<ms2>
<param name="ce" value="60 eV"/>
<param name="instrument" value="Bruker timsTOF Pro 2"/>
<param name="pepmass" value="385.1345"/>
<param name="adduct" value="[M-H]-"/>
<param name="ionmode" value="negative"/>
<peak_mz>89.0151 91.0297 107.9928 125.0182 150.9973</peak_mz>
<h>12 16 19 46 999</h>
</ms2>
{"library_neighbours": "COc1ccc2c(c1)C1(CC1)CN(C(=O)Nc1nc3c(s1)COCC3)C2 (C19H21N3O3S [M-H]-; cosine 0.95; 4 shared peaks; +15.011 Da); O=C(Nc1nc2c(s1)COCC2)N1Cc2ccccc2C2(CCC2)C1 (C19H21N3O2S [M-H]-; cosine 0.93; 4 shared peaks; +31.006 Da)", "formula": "C19H22N4O3S", "smiles": "NC(=O)C1(c2ccccc2)CCN(C(=O)Nc2nc3c(s2)COCC3)CC1"}
